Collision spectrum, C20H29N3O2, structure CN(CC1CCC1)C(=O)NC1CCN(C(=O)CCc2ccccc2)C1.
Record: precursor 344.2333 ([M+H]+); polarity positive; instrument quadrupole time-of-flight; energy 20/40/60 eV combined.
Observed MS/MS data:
M/Z	Relative	Ion
69.070	15	C5H9+
100.112	22	C6H14N+
105.070	25	C8H9+
113.071	29	C5H9N2O+
212.176	15	C11H22N3O+
245.129	33	C14H17N2O2+
344.233	100	C20H30N3O2+
CCS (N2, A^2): 183.9
